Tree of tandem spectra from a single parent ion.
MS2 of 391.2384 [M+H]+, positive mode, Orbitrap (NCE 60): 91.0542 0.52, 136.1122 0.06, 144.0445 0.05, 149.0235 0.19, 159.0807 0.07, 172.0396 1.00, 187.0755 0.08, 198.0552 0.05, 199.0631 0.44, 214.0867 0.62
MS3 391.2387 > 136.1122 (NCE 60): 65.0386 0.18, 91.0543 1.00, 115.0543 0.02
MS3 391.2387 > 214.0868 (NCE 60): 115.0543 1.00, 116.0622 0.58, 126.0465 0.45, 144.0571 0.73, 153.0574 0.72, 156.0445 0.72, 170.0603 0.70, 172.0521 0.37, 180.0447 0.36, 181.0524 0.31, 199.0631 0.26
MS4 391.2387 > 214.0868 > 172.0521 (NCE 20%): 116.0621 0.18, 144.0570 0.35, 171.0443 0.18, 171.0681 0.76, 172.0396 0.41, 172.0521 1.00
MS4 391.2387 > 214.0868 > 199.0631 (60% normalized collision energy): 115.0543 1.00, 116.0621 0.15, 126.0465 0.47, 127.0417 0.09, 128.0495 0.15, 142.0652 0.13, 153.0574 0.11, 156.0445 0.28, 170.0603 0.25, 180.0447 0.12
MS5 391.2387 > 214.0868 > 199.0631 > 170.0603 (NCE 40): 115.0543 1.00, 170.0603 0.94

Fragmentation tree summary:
C25H31N2O2+ -(C16H17NO2)-> C9H14N+
C25H31N2O2+ -(C12H19N)-> C13H12NO2+ -(C2H4N)-> C11H8O2+
C25H31N2O2+ -(C12H19N)-> C13H12NO2+ -(CH3)-> C12H9NO2+ -(CHO)-> C11H8NO+
Suggest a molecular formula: C25H30N2O2
Tentative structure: CC(C)c1cc(C=C(C#N)C(=O)NCCCc2ccccc2)cc(C(C)C)c1O
